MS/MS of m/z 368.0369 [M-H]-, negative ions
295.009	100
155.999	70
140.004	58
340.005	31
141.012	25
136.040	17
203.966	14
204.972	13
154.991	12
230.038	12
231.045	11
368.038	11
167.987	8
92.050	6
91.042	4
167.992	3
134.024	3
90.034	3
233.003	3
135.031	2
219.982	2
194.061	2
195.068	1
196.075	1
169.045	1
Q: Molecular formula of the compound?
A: C16H16ClNO5S
Q: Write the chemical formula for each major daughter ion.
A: 340.005 C14H11ClNO5S-; 204.972 C7H6ClO3S-; 141.012 C7H6ClO-; 136.040 C7H6NO2-; 92.050 C6H6N-
Q: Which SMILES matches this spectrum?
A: c1(NS(=O)(=O)c2cc(Cl)c(C)cc2OCC)cccc(C(=O)O)c1
Q: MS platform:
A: Bruker timsTOF Pro 2
Q: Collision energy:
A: 40 eV
Q: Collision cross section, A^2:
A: 180.4
